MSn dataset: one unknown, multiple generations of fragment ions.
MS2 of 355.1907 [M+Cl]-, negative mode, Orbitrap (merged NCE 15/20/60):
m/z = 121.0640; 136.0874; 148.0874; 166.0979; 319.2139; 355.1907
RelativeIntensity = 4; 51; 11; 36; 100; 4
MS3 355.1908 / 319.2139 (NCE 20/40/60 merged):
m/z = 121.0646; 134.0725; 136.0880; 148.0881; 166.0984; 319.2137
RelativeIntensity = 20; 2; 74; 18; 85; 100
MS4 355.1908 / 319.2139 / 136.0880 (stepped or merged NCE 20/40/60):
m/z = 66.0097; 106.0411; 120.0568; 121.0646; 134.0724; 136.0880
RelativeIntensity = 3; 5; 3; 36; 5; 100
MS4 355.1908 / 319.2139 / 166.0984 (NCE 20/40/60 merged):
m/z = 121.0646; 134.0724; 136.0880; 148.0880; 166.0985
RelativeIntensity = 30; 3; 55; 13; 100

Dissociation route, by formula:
C17H28ClN4O2-, minus ClH gives C17H27N4O2-, minus C10H17NO2 gives C7H10N3-
C17H28ClN4O2-, minus ClH gives C17H27N4O2-, minus C9H15NO gives C8H12N3O-
Deduce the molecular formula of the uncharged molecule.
C17H28N4O2
Top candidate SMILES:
O=C(Cc1nc(C2CCOCC2)n[nH]1)NCCCC1CCCC1
